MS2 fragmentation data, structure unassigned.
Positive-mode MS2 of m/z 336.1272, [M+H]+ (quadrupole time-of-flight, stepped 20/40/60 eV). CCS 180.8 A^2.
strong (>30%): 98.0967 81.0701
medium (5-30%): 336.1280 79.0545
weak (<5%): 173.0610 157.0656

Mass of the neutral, [M+H]+ basis: 336.1272 - 1.0073 = 335.1199 Da
60 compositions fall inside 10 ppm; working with C17H21NO4S (+2.4 ppm; RDBE 8).
Key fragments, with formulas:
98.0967 C6H12N+, loss of C11H10O4S
81.0701 C6H9+, loss of C11H13NO4S
79.0545 C6H7+, loss of C11H15NO4S
Substructure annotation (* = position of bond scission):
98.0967 *NC1CCCCC1*
81.0701 *C1CCCCC1*
79.0545 *C1CCCCC1*
Formula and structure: C17H21NO4S; COc1ccc(S(=O)(=O)NC2CCCCC2O)c2ccccc12
